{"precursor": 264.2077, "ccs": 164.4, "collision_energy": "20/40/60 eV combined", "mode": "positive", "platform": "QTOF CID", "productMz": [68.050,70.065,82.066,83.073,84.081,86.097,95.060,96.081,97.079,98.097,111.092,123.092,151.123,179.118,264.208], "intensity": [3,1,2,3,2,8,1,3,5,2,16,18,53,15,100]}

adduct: [M+H]+
formula: C15H25N3O
smiles: N#CCCCN1CCC(C(=O)N2CCCCC2)CC1
name: 4-[4-(piperidine-1-carbonyl)piperidin-1-yl]butanenitrile
